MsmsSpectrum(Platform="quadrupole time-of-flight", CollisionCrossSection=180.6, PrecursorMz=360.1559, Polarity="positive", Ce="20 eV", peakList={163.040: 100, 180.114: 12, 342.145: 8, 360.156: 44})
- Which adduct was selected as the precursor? [M+H]+
- Composition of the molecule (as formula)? C18H21N3O5
- Putative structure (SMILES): c1ccc(C(=O)N2CCCC(O)(Cc3nc(C)no3)C2)c2c1OCCO2
- Substance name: 1-(2,3-dihydro-1,4-benzodioxine-5-carbonyl)-3-[(3-methyl-1,2,4-oxadiazol-5-yl)methyl]piperidin-3-ol
